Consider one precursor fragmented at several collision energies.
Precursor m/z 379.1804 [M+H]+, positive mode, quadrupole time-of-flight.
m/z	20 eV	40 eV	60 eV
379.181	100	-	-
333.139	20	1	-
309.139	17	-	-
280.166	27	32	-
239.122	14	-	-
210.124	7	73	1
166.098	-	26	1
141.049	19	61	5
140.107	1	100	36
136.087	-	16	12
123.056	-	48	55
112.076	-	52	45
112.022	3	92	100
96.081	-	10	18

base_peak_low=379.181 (C18H27N4O3S+); base_peak_high=112.022 (C5H6NS+)
Which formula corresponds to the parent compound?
C18H26N4O3S
Give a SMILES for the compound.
CCOC1(c2nc(C3CCCO3)no2)CCN(Cc2nc(C)cs2)CC1
